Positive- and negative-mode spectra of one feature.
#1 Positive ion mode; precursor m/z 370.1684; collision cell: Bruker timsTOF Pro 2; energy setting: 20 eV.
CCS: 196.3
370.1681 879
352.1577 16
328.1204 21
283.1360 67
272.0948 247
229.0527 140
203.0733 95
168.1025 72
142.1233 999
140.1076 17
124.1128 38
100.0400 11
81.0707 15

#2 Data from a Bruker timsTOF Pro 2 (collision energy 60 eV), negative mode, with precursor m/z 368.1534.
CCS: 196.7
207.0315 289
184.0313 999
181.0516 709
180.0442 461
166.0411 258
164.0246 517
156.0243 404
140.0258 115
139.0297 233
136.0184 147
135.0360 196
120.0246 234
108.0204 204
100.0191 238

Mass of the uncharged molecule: 369.1611 from 370.1684 as [M+H]+, 369.1607 from 368.1534 as [M-H]-.
- Provide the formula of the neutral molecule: C19H20FN5O2
- What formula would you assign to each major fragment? from the [M+H]+ precursor, 272.0948 C13H11FN5O+, 229.0527 C11H6FN4O+, 203.0733 C10H8FN4+, 168.1025 C9H14NO2+, 142.1233 C8H16NO+
- Enter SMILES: CC1(C2CC2)CN(C(=O)Nc2ccn(-c3ccc(C#N)cc3F)n2)CCO1
